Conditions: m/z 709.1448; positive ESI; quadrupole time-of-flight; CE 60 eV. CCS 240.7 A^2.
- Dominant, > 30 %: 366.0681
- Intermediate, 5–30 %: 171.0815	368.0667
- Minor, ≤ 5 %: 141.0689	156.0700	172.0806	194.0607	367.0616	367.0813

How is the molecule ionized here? [2M+Na]+. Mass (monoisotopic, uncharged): 343.0775. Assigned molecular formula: C19H15ClFNO2. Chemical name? 2-chloro-4-fluoro-N-[(2-methoxynaphthalen-1-yl)methyl]benzamide. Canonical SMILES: COc1ccc2ccccc2c1CNC(=O)c1ccc(F)cc1Cl.
